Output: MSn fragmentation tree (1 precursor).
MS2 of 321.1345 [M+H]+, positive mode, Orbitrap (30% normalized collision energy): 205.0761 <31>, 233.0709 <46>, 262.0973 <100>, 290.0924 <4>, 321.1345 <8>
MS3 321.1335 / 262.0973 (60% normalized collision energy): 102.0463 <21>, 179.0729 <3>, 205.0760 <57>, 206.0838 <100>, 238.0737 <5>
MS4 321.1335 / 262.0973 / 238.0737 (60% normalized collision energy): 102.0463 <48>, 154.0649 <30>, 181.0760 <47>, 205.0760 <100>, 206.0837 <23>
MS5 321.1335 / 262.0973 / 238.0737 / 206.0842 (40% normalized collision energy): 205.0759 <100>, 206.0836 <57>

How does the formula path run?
C18H17N4O2+, minus C2H5NO gives C16H12N3O+
- Formula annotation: C18H16N4O2
- Predicted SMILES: CNC(=O)CNC(=O)c1cc(-c2ccccn2)nc2ccccc12
